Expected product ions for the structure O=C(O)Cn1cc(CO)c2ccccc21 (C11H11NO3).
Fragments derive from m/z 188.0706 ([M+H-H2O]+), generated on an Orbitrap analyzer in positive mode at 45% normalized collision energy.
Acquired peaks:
#Ion m/z	Relative
105.0696	6
115.0539	25
117.0570	36
130.0649	23
132.0804	70
142.0649	15
143.0726	100
160.0754	16
